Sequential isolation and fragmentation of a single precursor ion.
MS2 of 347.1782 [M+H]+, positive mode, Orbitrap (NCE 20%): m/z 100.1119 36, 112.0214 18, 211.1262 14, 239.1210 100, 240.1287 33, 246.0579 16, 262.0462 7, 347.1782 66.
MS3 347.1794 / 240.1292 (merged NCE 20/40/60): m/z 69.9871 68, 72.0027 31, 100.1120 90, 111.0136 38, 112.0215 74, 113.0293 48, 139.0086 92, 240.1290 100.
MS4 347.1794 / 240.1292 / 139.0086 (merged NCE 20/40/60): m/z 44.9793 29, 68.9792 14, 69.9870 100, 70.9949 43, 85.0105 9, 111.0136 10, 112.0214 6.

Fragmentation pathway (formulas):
C19H27N2O2S+, minus C7H7O gives C12H20N2OS+, minus C6H15N gives C6H5NOS+
Elemental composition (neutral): C19H26N2O2S
Give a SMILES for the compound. CCCN(CCC)C(=O)c1sc(COc2ccc(C)cc2)nc1C
Chemical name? 4-methyl-2-[(4-methylphenoxy)methyl]-N,N-dipropyl-1,3-thiazole-5-carboxamide
